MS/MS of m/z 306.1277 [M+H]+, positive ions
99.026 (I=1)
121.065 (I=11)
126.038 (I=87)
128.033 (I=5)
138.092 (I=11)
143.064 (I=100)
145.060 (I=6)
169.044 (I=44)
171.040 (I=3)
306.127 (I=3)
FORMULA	C15H19N3O2S
FRAGMENTS	169.044 C7H9N2OS+, 143.064 C6H11N2S+, 138.092 C8H12NO+, 126.038 C6H8NS+, 121.065 C8H9O+
NAME	3-[(5-ethyl-1,3-thiazol-2-yl)methyl]-1-[2-(4-hydroxyphenyl)ethyl]urea
SMILES	CCc1cnc(CNC(=O)NCCc2ccc(O)cc2)s1
INSTRUMENT	Bruker timsTOF Pro 2
COLLISION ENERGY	20 eV
CCS	164.1
